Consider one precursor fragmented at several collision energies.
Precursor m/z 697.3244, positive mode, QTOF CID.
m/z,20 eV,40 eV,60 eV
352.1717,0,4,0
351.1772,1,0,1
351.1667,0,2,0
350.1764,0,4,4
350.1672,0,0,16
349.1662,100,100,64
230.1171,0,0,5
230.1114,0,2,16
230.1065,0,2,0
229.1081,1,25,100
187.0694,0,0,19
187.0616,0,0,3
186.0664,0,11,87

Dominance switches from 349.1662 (C20H21N4O2+) to 229.1081 (C12H13N4O+) across the collision energy range.
{"adduct": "[2M+H]+", "fragments": "349.1662 C20H21N4O2+, 229.1081 C12H13N4O+, 186.0664 C10H8N3O+", "formula": "C20H20N4O2", "smiles": "Cc1nnc(-c2ccc(C(=O)N3CCOCC3c3ccccc3)cc2)[nH]1"}
